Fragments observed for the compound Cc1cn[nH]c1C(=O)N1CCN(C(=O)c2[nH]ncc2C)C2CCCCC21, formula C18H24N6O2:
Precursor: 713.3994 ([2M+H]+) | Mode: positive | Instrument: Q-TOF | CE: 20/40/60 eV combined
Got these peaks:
- over 30%: 249.172 [C13H21N4O+], 357.204 [C18H25N6O2+]
- 5 to 30%: 152.082 [C7H10N3O+], 206.129 [C11H16N3O+], 232.146 [C13H18N3O+], 277.141 [C12H17N6O2+]
- up to 5%: 109.040 [C5H5N2O+], 151.098 [C7H11N4+], 231.160 [C13H19N4+], 713.399
CCS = 255.2
